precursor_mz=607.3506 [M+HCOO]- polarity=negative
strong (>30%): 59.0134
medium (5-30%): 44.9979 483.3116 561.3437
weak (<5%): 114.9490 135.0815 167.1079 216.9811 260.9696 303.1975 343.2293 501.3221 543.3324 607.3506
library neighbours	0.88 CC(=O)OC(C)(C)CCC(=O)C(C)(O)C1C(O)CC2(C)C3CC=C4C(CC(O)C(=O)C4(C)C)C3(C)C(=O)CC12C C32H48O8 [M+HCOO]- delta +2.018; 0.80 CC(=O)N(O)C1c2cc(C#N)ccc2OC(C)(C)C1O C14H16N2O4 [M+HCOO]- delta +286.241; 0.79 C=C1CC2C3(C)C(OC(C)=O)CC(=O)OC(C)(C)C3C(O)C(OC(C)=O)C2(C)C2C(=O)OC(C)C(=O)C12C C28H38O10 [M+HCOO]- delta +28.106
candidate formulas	C25H48ClFN8O3 (+0.4 ppm), C20H45F3N10O5 (-0.4 ppm), C29H53F2N2O2PS (-1.7 ppm), C32H50O8 (+3.3 ppm); 88 CHNOPSFCl formulas within 5 ppm
formula	C32H50O8
precursor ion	C33H51O10-
fragments	561.3437 C32H49O8-, 501.3221 C30H45O6-, 483.3116 C30H43O5-, 343.2293 C22H31O3-, 59.0134 C2H3O2-, 44.9979 CHO2-
neutral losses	CH2O2 (formic acid from the adduct) to 561.3437
diagnostic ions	59.0134 = acetate or sugar cross-ring ion
class	Lipids and lipid-like molecules > Steroids and steroid derivatives > Cucurbitacins
np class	Terpenoids > Triterpenoids
smiles	CC(=O)OC(C)(C)CCC(=O)C(C)(O)C1C(O)CC2(C)C3CC=C4C(CC(O)C(O)C4(C)C)C3(C)C(=O)CC12C
name	Cucurbitacin IIa
main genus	Hemsleya
instrument	Orbitrap ID-X
collision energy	NCE 15/20/60 merged
